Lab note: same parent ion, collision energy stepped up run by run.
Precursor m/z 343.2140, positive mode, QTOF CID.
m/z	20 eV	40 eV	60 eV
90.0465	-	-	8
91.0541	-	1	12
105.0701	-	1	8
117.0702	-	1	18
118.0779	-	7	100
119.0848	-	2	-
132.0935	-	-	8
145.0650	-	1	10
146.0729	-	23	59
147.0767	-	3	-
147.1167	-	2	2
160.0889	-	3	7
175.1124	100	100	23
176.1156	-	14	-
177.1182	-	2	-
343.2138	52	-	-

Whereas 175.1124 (C12H15O+) is the most intense fragment under gentle conditions, 118.0779 (C9H10+) prevails under harsh ones.
Adduct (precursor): [M+H]+. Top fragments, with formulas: 175.1124 C12H15O+, 145.0650 C10H9O+, 118.0779 C9H10+, 117.0702 C9H9+. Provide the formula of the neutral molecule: C19H26N4O2. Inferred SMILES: n1c(C2CCN(C(=O)c3ccc(C(C)(C)CC)cc3)CC2)[nH][nH]c1=O. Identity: 5-{1-[4-(2-methylbutan-2-yl)benzoyl]piperidin-4-yl}-2,3-dihydro-1H-1,2,4-triazol-3-one.
